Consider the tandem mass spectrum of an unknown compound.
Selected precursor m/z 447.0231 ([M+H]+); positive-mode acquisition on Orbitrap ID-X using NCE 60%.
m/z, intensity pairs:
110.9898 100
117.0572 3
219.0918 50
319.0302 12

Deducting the [M+H]+ adduct from the precursor gives 447.0231 - 1.0073 = 446.0158 Da.
formula_candidates=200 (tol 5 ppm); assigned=C20H15ClN2O4S2; error=-0.8 ppm; rdbe=14
So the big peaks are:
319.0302 C15H12ClN2O2S+, loss of C5H4O2S
219.0918 C15H11N2+, loss of C5H5ClO4S2
110.9898 C5H3OS+, loss of C15H13ClN2O3S
Annotated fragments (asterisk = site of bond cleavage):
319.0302 *CCN(C1=NS(=O)(=O)c2ccccc21)c1ccc(Cl)cc1
110.9898 *C(=O)c1cccs1
With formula C20H15ClN2O4S2, the structure that explains the spectrum is O=C(OCCN(C1=NS(=O)(=O)c2ccccc21)c1ccc(Cl)cc1)c1cccs1.
